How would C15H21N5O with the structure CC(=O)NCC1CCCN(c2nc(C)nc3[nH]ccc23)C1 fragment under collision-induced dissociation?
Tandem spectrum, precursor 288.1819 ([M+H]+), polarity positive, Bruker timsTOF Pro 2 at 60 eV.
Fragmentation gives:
STRONG (>30%): [132.0565 [C7H6N3+]]
MEDIUM (5-30%): [161.0839 [C8H9N4+],175.0988 [C9H11N4+],105.0458,92.0377 [C5H4N2+],173.0830 [C9H9N4+],187.0988 [C10H11N4+],201.1150 [C11H13N4+],107.0490 [C7H7O+],134.0722 [C7H8N3+],107.0615 [C6H7N2+],91.0302,149.0827 [C7H9N4+],108.0570,120.0565 [C6H6N3+],147.0796,160.0877 [C9H10N3+],146.0727 [C8H8N3+]]
WEAK (<5%): [93.0452 [C5H5N2+]]
